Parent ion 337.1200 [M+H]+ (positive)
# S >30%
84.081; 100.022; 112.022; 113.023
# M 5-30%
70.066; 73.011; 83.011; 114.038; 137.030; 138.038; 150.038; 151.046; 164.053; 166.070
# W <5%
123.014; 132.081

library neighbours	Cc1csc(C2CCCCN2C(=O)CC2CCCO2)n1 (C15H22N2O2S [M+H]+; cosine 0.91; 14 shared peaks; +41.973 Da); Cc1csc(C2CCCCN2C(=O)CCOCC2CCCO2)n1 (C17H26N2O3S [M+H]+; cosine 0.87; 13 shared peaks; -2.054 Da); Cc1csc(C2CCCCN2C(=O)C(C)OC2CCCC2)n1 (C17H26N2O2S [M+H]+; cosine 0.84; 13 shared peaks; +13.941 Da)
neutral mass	336.1119
candidate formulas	C17H13FN6O (-2.3 ppm), C14H19F3N2O2S (+2.4 ppm), C15H20F3O3P (+7.5 ppm); 81 CHNOPSFCl formulas within 10 ppm
formula	C14H19F3N2O2S
precursor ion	C14H20F3N2O2S+
smiles	Cc1csc(C2CCCCN2C(=O)CCOCC(F)(F)F)n1
instrument	Bruker timsTOF Pro 2
collision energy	60 eV
ccs	163.5
